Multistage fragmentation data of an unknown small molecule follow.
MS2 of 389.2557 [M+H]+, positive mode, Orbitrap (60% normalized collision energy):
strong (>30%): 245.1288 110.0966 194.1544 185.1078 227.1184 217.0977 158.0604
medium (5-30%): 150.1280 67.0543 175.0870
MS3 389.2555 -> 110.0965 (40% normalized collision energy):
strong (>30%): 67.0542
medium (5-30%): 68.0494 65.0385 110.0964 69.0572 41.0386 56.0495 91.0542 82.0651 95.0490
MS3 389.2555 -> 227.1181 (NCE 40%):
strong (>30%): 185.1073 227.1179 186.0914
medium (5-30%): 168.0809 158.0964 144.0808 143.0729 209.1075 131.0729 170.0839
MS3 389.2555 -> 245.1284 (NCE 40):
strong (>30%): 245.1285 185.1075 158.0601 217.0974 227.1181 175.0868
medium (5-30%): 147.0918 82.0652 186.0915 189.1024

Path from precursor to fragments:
C21H33N4O3+ -(C14H21N3O3)-> C7H12N+
C21H33N4O3+ -(C7H18N2O2)-> C14H15N2O+
C21H33N4O3+ -(C7H16N2O)-> C14H17N2O2+
1. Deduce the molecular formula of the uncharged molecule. C21H32N4O3
2. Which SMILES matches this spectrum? CC(=O)Nc1ccc(C(=O)NCCCN2CCOCC2)c(N2CCCCC2)c1
3. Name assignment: 4-ACETAMIDO-N-[3-(MORPHOLIN-4-YL)PROPYL]-2-(PIPERIDIN-1-YL)BENZAMIDE
